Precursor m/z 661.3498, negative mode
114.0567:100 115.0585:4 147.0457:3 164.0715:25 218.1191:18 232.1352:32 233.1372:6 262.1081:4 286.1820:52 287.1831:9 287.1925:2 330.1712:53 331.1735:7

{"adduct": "[2M-H]-", "formula": "C19H25NO4", "fragments": "330.1712 C19H24NO4-; 286.1820 C18H24NO2-; 114.0567 C5H8NO2-", "smiles": "O=C(O)C1CCN(C(=O)CCc2cccc(OC3CCCC3)c2)C1", "instrument": "Bruker timsTOF Pro 2", "collision_energy": "60 eV", "ccs": "255.8"}
